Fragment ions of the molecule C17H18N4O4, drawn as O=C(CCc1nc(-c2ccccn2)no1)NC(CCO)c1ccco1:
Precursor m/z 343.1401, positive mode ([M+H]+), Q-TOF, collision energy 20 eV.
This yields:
81.0341/13% = C5H5O+, 95.0496/34% = C6H7O+, 107.0495/5% = C7H7O+, 120.0561/6% = C6H6N3+, 125.0602/86% = C7H9O2+, 174.0665/6% = C9H8N3O+, 202.0616/8% = C10H8N3O2+, 219.0880/100% = C10H11N4O2+, 257.1039/4% = C13H13N4O2+, 325.1303/6% = C17H17N4O3+, 343.1415/5% = C17H19N4O4+
Ion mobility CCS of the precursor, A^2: 177.2
